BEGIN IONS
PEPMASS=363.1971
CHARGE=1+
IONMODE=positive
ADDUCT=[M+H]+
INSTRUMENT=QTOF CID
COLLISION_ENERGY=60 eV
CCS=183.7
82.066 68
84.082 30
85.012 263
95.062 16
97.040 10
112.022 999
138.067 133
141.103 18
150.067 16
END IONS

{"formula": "C17H26N6OS", "groups": "tertiary amine; urea; pyrrolidine; pyrazole; thiazole", "smiles": "Cc1nn(C)cc1NC(=O)N1CCC(CN(C)Cc2scnc2C)C1"}
